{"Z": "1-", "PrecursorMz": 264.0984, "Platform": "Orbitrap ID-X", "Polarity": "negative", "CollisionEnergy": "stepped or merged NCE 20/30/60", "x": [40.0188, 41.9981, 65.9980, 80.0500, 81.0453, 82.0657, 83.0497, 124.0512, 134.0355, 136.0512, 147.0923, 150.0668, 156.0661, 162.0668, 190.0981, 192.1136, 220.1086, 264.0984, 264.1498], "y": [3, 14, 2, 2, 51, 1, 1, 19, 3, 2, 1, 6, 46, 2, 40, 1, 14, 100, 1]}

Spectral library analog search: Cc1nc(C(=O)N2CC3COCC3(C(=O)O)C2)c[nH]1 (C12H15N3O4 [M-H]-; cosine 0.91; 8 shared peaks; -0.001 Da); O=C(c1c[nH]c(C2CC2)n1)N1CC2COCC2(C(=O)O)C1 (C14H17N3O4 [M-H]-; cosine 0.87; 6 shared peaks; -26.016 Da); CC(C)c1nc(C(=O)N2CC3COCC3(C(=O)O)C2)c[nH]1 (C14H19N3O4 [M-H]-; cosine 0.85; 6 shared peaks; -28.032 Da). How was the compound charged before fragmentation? [M-H]-. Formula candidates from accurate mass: C12H15N3O4 (-2.2 ppm), C7H15F4N3O3 (+2.7 ppm), C13H16FN3S (+2.9 ppm), C12H18ClF2NO (+4.4 ppm); 7 CHNOPSFCl formulas within 5 ppm. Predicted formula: C12H15N3O4. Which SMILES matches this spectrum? Cc1[nH]ncc1C(=O)N1CC2COCC2(C(=O)O)C1.
